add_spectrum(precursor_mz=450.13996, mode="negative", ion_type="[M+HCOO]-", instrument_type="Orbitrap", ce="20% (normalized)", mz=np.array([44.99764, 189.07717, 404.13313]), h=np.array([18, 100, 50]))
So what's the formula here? C19H18F3N5O2. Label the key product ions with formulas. 404.13313 C19H17F3N5O2-. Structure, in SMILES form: c1(C)cc(C)nn1-c1ccc(=O)n(CCNC(=O)c2cccc(C(F)(F)F)c2)n1.
